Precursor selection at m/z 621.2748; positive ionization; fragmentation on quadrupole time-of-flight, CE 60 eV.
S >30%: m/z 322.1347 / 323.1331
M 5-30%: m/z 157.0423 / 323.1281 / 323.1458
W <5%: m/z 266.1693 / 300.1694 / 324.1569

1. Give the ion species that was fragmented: [2M+Na]+
2. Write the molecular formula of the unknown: C17H18FN3O
3. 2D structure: O=C(NC1(Cc2ccc(F)cc2)CC1)c1n[nH]c2c1CCC2
